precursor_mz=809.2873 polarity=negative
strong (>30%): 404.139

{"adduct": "[2M-H]-", "formula": "C18H23N5O4S", "instrument": "Bruker timsTOF Pro 2", "collision_energy": "20 eV", "ccs": "275.8"}
